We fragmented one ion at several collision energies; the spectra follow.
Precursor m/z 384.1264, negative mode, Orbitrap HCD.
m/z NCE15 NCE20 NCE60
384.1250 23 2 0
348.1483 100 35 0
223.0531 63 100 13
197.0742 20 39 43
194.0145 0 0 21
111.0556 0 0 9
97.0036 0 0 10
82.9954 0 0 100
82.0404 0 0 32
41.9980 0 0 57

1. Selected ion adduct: [M+Cl]-
2. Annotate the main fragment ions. 348.1483 C16H22N5O2S-; 41.9980 CNO-
3. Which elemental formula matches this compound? C16H23N5O2S
4. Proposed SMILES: CCCn1nccc1NC(=O)NC(CC)C(=O)NCc1cccs1
